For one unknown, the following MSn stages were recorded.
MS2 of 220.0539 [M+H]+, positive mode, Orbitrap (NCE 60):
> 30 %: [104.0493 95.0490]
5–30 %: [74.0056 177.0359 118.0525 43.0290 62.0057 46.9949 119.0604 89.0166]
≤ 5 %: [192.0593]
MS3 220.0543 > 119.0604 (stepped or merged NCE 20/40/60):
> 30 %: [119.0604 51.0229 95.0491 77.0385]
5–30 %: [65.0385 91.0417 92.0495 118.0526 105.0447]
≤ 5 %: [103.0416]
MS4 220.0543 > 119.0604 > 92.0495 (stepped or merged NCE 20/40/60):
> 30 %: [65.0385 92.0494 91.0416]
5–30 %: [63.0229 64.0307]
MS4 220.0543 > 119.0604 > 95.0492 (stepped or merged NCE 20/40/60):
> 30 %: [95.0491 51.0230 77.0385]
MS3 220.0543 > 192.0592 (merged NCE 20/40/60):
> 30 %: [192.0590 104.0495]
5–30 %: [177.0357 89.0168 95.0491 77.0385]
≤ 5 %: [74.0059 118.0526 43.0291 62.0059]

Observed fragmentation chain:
C10H10N3OS+ -(CO)-> C9H10N3S+
formula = C10H9N3OS
smiles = CSc1nc(=O)c(-c2ccccc2)n[nH]1
